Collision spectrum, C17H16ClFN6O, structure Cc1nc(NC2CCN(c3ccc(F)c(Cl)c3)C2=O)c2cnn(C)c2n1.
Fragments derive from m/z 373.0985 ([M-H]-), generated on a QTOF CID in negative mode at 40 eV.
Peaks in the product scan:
144.002:79;
147.067:70;
161.083:314;
162.078:65;
188.094:999;
216.090:67
Collision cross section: 192.8
